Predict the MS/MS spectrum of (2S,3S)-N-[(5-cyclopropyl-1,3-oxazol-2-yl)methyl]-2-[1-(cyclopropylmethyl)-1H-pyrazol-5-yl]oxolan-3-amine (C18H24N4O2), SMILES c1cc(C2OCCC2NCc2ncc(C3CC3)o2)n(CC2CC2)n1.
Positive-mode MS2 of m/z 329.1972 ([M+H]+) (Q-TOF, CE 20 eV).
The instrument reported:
BIG PEAKS (above 30% of base peak): 122.0605, 256.1449, 299.1870, 311.1868, 329.1979. MID-SIZE PEAKS (5-30%): 164.1077, 189.1267, 191.1179, 202.1342, 207.1132, 220.1446, 275.1507. SMALL PEAKS (below 5%): 110.0604, 148.0879, 244.1439, 245.1412.
CCS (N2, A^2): 180.2
